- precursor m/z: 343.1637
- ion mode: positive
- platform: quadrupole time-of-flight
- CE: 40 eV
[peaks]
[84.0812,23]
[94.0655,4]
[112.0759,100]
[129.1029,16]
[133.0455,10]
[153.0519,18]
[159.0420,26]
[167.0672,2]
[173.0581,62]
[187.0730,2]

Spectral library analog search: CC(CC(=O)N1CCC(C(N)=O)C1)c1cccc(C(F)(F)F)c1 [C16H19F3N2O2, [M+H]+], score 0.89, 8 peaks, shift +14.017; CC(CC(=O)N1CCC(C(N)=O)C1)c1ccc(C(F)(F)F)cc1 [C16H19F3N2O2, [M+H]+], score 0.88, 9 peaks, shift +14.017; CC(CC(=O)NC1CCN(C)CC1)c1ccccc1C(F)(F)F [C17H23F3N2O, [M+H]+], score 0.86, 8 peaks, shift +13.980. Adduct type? [M+H]+. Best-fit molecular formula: C17H21F3N2O2. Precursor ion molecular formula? C17H22F3N2O2+. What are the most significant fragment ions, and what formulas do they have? 173.0581 C9H8F3+, 159.0420 C8H6F3+, 112.0759 C6H10NO+. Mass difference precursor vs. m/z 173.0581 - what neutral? C8H14N2O2. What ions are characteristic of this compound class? 84.0812 = tetrahydropyridinium (piperidine type). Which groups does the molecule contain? amide; benzene ring; piperidine; trifluoromethyl. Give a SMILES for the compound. CC(CC(=O)N1CCC(C(N)=O)CC1)c1ccc(C(F)(F)F)cc1.
